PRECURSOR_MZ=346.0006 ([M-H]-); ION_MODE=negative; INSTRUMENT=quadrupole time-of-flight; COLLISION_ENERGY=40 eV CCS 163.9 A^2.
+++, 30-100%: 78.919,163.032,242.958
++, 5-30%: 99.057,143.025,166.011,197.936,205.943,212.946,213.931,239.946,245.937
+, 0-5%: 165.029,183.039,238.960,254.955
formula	C12H12BrF2N3O2
fragments	242.958 C8H5BrFN2O-; 239.946 C9H4BrFNO-; 205.943 C6H3BrF2N-; 99.057 C4H7N2O-; 78.919 Br-
smiles	O=C1CN(C(=O)CNc2cc(Br)c(F)cc2F)CCN1
